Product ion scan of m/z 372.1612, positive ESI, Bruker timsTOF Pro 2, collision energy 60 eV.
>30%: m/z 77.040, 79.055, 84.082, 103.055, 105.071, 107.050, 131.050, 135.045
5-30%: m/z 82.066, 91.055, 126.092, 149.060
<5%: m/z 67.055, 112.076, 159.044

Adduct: [M+H]+
Neutral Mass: 371.1533
Fragments: 149.060 C9H9O2+, 131.050 C9H7O+, 84.082 C5H10N+
Formula: C21H22FNO4
Rdbe: 11
Smiles: O=C(O)c1ccc(CCC(=O)N2CCC(Oc3ccc(F)cc3)CC2)cc1
